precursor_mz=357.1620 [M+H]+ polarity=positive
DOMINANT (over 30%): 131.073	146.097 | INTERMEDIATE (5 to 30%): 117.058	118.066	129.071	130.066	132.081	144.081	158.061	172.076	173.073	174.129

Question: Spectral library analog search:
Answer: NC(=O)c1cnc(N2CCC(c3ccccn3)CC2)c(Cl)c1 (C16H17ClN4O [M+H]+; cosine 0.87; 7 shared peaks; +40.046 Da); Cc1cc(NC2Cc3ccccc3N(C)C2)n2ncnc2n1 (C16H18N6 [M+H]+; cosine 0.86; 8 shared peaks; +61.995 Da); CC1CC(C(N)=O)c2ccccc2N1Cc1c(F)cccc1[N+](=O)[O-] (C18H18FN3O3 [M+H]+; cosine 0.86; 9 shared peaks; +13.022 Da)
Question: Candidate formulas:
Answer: C17H22F2N2O4 (-0.1 ppm), C20H21FN2O3 (+3.1 ppm), C18H20F4N2O (+10.0 ppm); 69 CHNOPSFCl formulas within 10 ppm
Question: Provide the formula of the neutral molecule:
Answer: C20H21FN2O3
Question: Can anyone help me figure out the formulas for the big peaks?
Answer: 144.081 C10H10N+; 132.081 C9H10N+; 131.073 C9H9N+; 117.058 C8H7N+
Question: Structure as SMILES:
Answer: CC(C)(Oc1ccc(F)cc1)C(=O)N1CCCc2c(C(N)=O)cccc21
Question: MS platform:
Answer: Bruker timsTOF Pro 2
Question: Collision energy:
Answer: 60 eV
Question: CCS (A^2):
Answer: 184.8
